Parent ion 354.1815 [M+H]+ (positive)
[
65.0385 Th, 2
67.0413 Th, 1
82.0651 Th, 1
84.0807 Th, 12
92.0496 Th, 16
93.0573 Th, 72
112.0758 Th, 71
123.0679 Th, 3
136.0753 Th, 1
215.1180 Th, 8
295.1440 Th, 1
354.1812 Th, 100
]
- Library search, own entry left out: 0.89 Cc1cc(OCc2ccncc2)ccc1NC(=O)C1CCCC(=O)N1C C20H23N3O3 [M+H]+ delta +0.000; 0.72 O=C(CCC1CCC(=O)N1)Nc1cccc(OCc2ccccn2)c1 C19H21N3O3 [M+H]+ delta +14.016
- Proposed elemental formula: C20H23N3O3
- Exercise: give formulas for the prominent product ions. 215.1180 C13H15N2O+; 123.0679 C7H9NO+; 112.0758 C6H10NO+; 93.0573 C6H7N+; 92.0496 C6H6N+; 84.0807 C5H10N+
- Structure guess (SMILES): Cc1cc(OCc2cccnc2)ccc1NC(=O)C1CCCC(=O)N1C
- Any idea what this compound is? 1-methyl-N-{2-methyl-4-[(pyridin-3-yl)methoxy]phenyl}-6-oxopiperidine-2-carboxamide
- Instrument: Bruker timsTOF Pro 2
- Which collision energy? stepped 20/40/60 eV
- CCS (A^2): 175.8
